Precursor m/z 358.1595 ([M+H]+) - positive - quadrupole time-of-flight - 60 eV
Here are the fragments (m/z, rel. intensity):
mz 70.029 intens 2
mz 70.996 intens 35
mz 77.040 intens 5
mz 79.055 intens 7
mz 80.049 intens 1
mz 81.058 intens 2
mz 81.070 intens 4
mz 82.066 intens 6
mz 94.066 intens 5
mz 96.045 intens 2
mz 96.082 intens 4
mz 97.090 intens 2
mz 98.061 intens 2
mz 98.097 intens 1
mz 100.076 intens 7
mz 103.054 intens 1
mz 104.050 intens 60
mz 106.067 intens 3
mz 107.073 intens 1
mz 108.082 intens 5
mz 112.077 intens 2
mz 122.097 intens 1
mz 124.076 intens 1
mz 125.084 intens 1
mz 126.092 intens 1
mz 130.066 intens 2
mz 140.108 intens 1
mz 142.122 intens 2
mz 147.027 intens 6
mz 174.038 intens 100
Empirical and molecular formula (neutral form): C19H23N3O2S
Moieties: urea, benzene ring, morpholine, thiazole
Inferred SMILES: CC1(C2CC2)CN(C(=O)NCc2csc(-c3ccccc3)n2)CCO1
